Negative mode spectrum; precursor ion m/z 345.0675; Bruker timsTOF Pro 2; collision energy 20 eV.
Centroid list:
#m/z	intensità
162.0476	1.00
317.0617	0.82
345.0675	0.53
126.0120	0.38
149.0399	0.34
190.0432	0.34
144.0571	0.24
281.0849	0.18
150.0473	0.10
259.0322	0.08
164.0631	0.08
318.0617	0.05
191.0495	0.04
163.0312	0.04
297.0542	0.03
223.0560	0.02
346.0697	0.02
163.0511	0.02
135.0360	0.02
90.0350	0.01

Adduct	[M-H]-
Neutral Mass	346.0745
Precursor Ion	C15H11ClFN6O-
Fragments	163.0312 C8H4FN2O-, 126.0120 C6H5ClN-
Formula	C15H12ClFN6O
Rdbe	12
Groups	amide, aniline nitrogen, benzene ring, aryl fluoride, aryl chloride
Name	N-(2-chlorophenyl)-2-{[2-fluoro-5-(1H-1,2,3,4-tetrazol-1-yl)phenyl]amino}acetamide
Smiles	Clc1ccccc1NC(=O)CNc1cc(-n2cnnn2)ccc1F
